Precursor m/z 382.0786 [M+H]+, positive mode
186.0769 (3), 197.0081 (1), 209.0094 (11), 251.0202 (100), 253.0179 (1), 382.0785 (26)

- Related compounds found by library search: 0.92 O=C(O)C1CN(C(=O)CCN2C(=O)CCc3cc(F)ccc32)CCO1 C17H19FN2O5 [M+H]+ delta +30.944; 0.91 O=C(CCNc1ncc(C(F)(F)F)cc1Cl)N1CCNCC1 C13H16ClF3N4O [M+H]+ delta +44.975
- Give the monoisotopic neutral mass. 381.0703
- what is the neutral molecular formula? C14H15ClF3N3O4
- Best-matching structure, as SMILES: C(F)(F)(F)c1cnc(NCCC(=O)N2CCOC(C(=O)O)C2)c(Cl)c1
- Instrument: Bruker timsTOF Pro 2
- Energy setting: 20 eV
- CCS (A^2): 179.4
